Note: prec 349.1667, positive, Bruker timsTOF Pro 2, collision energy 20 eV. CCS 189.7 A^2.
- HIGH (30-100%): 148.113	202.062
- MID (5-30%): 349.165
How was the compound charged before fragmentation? [M+H]+
MONOISOTOPIC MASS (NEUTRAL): 348.1586
So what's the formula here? C20H20N4O2
Annotation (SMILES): O=C(NCc1nc2ccccc2c(=O)[nH]1)N1CCC(c2ccccc2)C1
